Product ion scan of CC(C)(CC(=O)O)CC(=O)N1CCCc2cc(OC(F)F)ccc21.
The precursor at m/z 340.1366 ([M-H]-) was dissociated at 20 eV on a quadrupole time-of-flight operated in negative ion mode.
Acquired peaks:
strong (>30%): 198.0741 141.0561 340.1371
medium (5-30%): 97.0661
CCS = 181.8
